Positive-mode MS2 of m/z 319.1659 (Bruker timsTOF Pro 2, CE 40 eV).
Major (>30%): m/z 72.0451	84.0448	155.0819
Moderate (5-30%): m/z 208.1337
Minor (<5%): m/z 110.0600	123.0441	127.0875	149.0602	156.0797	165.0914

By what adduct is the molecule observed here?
[M+H]+
What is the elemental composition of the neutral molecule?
C17H22N2O4
Chemical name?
N-{2-[(2,2-dimethyl-2,3-dihydro-1-benzofuran-7-yl)oxy]ethyl}-5-oxopyrrolidine-2-carboxamide
Proposed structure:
CC1(C)Cc2cccc(OCCNC(=O)C3CCC(=O)N3)c2O1
